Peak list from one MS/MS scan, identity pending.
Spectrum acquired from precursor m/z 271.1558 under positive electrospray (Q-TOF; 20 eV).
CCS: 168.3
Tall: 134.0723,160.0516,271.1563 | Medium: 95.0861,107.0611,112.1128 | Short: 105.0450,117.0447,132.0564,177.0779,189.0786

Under [M+H]+, neutral M equals 271.1558 - 1.0073 = 270.1485 Da.
Searched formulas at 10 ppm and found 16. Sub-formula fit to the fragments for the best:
C15H18N4O +1.7 ppm, 99%
C12H19FN4O2 -2.5 ppm, 66%
C8H15FN10 +7.4 ppm, 69%
m/z 160.0516 is explained by C15H18N4O as C8H6N3O+; no subformula of C8H15FN10 matches it.
Fragment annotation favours C15H18N4O, with a +1.7 ppm error and RDBE of 9.
Interpreting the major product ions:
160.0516 C8H6N3O+, loss of C7H13N
134.0723 C7H8N3+, loss of C8H11NO
112.1128 C7H14N+, loss of C8H5N3O
107.0611 C6H7N2+, loss of C9H12N2O
95.0861 C7H11+, loss of C8H8N4O
Interpreted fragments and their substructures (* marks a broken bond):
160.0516 *C(=O)Nc1cnn2ccccc12
134.0723 *Nc1cnn2ccccc12
112.1128 *NC1CC1C1CC1C
95.0861 *C1CC1C1CC1C
With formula C15H18N4O, the structure that explains the spectrum is CC1CC1C1CC1NC(=O)Nc1cnn2ccccc12.
